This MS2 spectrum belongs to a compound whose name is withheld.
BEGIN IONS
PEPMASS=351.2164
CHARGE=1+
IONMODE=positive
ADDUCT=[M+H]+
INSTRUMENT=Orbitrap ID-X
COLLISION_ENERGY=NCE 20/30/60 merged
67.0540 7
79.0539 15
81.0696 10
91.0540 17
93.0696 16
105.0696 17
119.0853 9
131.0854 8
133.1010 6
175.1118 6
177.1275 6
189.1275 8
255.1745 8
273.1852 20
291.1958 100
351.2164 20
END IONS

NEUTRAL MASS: 350.2093
FORMULA: C20H30O5
RDBE: 6
CLASS: Lipids and lipid-like molecules > Fatty Acyls > Fatty acids and conjugates
GROUPS: carboxylic acid; ester; ketone
SMILES: CCC=CCC1=C(CCCCC(CCC(=O)O)OC(C)=O)CCC1=O
